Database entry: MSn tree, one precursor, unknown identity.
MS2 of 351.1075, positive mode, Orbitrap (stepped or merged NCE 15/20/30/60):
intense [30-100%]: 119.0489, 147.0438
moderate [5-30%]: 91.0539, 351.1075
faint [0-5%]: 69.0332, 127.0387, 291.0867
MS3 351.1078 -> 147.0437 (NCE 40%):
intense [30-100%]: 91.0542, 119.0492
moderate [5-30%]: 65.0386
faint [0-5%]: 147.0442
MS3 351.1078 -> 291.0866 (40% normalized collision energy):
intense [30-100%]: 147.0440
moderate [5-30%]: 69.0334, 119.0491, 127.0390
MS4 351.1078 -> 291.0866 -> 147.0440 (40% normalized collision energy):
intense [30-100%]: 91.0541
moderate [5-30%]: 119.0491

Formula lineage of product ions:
C17H19O8+ -(C8H12O6)-> C9H7O2+
C17H19O8+ -(C2H4O2)-> C15H15O6+ -(C6H8O4)-> C9H7O2+
Q: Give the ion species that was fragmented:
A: [M+H-H2O]+
Q: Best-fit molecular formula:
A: C17H20O9
Q: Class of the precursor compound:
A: Phenylpropanoids and polyketides > Cinnamic acids and derivatives > Hydroxycinnamic acids and derivatives
Q: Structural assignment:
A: CC(=O)OC1C(O)C(CO)OC(O)C1OC(=O)C=Cc1ccc(O)cc1
